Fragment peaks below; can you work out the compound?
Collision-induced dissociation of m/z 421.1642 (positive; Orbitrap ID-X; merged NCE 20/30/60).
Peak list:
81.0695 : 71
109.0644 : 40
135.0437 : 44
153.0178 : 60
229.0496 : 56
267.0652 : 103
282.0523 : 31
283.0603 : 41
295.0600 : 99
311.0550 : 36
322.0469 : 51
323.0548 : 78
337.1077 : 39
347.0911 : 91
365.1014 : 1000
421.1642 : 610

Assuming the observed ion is [M+H]+, M is 421.1642 - 1.0073 = 420.1569 Da.
How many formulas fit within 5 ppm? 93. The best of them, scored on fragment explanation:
C23H26F2O3S -0.4 ppm, 98%
C13H25ClN10O2S -0.5 ppm, 97%
C25H24O6 -0.9 ppm, 100%
C15H28ClF3N4O2S -1.0 ppm, 95%
C16H26FN4O6P -1.1 ppm, 97%
Result: C25H24O6 (-0.9 ppm, RDBE 14). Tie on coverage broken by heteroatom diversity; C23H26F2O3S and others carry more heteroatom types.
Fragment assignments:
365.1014 C21H17O6+, loss of butene (C4H8)
347.0911 C21H15O5+, loss of C4H10O
323.0548 C18H11O6+, loss of C7H14
295.0600 C17H11O5+, loss of C8H14O
267.0652 C16H11O4+, loss of C9H14O2
229.0496 C13H9O4+, loss of C12H16O2
153.0178 C7H5O4+, loss of C18H20O2; flavonoid A-ring RDA ion (1,3A+)
Candidate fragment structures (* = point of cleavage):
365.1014 *Cc1c(-c2ccc(O)c3c2OC(C)(C)C=C3)oc2cc(O)cc(O)c2c1=O
Our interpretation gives Kuwanon A (C25H24O6): CC1(C)C=Cc2c(O)ccc(-c3oc4cc(O)cc(O)c4c(=O)c3CC=C(C)C)c2O1
Identify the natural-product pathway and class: Shikimates and Phenylpropanoids; Flavonoids
Name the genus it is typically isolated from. Morus
